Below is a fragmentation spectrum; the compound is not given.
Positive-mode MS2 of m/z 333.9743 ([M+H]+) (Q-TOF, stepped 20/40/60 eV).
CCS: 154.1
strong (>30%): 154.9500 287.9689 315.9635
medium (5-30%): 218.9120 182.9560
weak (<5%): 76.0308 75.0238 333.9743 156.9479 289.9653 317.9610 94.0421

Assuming [M+H]+, what neutral mass results? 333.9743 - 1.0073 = 332.9670 Da.
Elemental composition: C11H12BrNO4S, -0.1 ppm, RDBE 6.
Peak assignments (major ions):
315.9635 C11H11BrNO3S+, loss of water (H2O)
287.9689 C10H11BrNO2S+, loss of formic acid (or H2O + CO) (CH2O2)
218.9120 C6H4BrO2S+, loss of C5H9NO2
154.9500 C6H4Br+, loss of C5H9NO4S
76.0308 C6H4+, loss of C5H9BrNO4S
75.0238 C6H3+, loss of C5H10BrNO4S
In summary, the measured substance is O=C(O)C1CCN(S(=O)(=O)c2ccccc2Br)C1, of composition C11H12BrNO4S.
